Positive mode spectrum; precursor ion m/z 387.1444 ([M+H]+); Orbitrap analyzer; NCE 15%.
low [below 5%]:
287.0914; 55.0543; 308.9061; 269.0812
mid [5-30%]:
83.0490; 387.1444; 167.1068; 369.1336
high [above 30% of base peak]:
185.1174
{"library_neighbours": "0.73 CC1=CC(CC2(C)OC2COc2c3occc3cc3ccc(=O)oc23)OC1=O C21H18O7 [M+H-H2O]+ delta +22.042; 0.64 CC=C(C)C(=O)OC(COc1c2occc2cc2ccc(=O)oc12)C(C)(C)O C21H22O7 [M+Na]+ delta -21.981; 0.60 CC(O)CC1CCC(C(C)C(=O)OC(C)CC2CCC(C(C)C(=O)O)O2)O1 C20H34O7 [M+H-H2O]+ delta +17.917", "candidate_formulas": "C17H18F4N4O2 (+1.4 ppm), C21H22O7 (+1.5 ppm), C18H23FO8 (-1.5 ppm), C14H28ClFN4OS2 (-1.5 ppm), C22H18N4O3 (-2.0 ppm); 64 CHNOPSFCl formulas within 5 ppm", "formula": "C21H22O7", "fragments": "369.1336 C21H21O6+; 185.1174 C10H17O3+; 167.1068 C10H15O2+; 83.0490 C5H7O+", "neutral_losses": "H2O (water) to 369.1336", "class": "Phenylpropanoids and polyketides > Coumarins and derivatives > Furanocoumarins", "name": "Ostruthol", "smiles": "CC=C(C)C(=O)OC(COc1c2ccoc2cc2oc(=O)ccc12)C(C)(C)O", "main_genus": "Angelica"}
